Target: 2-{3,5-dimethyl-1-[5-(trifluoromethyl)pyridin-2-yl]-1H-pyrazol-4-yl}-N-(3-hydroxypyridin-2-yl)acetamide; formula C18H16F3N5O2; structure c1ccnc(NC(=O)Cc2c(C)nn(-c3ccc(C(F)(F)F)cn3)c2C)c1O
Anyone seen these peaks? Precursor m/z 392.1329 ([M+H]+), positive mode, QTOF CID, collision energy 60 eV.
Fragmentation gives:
93.0449 <13>,
94.0291 <16>,
111.0557 <100>,
144.0688 <9>,
146.0215 <57>,
163.0483 <7>,
168.0681 <10>,
184.0869 <9>,
187.0483 <18>,
199.0485 <9>,
211.0528 <8>,
212.0562 <8>,
213.0639 <98>,
217.0578 <8>,
227.0796 <40>,
237.0637 <49>,
238.0610 <21>,
239.0668 <22>,
254.0902 <66>,
282.0848 <17>
